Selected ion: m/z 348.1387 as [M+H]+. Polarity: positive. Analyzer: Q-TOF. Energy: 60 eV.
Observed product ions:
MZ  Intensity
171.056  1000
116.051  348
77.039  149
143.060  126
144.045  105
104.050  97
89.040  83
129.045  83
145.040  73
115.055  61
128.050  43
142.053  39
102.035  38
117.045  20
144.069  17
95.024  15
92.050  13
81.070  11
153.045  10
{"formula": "C17H21N3O3S", "smiles": "CS(=O)(=O)CC1CCCN(C(=O)c2cnn(-c3ccccc3)c2)C1"}
